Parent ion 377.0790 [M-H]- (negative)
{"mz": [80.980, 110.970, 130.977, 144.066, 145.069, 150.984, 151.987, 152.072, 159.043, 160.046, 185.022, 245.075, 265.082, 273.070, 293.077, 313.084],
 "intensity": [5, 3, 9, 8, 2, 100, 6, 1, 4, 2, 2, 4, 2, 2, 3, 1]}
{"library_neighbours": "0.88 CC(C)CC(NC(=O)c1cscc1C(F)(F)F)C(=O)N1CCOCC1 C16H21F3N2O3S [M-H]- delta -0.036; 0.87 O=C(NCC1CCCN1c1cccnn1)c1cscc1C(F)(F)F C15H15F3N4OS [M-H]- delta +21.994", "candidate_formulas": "C15H17F3N2O4S (+0.4 ppm), C17H21ClF2O3S (-1.4 ppm), C13H11FN8O5 (+7.0 ppm), C12H13F3N6O5 (-9.7 ppm), C16H10N8O4 (+10.0 ppm); 164 CHNOPSFCl formulas within 10 ppm", "formula": "C15H17F3N2O4S", "precursor_ion": "C15H16F3N2O4S-", "groups": "carboxylic acid, amide, lactam, thiophene, trifluoromethyl", "name": "3-methyl-2-{2-oxo-3-[4-(trifluoromethyl)thiophene-3-amido]pyrrolidin-1-yl}butanoic acid", "smiles": "CC(C)C(C(=O)O)N1CCC(NC(=O)c2cscc2C(F)(F)F)C1=O", "instrument": "Bruker timsTOF Pro 2", "collision_energy": "40 eV", "ccs": "192.3"}
